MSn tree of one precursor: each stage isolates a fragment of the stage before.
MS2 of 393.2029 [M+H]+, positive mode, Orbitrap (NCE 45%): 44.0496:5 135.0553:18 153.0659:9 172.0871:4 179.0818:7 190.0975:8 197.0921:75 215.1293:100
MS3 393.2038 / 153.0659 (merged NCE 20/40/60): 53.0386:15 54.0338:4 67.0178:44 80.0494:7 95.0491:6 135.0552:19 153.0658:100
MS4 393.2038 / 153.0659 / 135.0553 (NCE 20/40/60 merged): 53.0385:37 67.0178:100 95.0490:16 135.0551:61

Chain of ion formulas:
C21H25N6O2+, minus C14H16N4 gives C7H9N2O2+, minus H2O gives C7H7N2O+
FORMULA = C21H24N6O2
SMILES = CC1Cc2c(C(=O)N3CCn4c(Cc5ccccc5)nnc4C3)n[nH]c2C(C)O1
